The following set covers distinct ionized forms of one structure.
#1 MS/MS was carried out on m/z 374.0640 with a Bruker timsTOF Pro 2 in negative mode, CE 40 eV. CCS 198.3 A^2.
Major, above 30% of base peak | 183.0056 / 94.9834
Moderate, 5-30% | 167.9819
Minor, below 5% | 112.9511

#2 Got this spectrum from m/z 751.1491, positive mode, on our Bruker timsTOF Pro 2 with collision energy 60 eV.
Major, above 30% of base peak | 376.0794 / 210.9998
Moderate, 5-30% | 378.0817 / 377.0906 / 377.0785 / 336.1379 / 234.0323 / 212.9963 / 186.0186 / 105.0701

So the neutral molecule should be 375.0713 from 374.0640 as [M-H]-; 375.0709 from 751.1491 as [2M+H]+.
FORMULA	C17H17N3O3S2
FRAGMENTS	from the [M-H]- precursor, 183.0056 C7H7N2S2-; 167.9819 C6H4N2S2-
SMILES	CN(C)c1nc2sc(C(=O)Nc3ccc4c(c3)OCCCO4)cc2s1
